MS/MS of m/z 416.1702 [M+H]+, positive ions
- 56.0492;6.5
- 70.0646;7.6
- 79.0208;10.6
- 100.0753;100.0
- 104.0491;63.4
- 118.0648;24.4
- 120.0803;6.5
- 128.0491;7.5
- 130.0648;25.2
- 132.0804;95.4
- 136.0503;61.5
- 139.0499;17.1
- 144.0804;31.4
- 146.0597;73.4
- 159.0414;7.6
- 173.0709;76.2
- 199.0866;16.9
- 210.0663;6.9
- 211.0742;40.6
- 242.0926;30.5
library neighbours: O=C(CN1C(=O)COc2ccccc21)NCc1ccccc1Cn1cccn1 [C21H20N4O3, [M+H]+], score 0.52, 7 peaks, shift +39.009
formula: C23H21N5O3
fragments: 146.0597 C9H8NO+, 132.0804 C9H10N+, 104.0491 C7H6N+
smiles: n1(CC(=O)N2CCc3ccccc32)nc2cc(COC)nc(-c3ccccc3)n2c1=O
instrument: Orbitrap ID-X
collision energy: NCE 60%
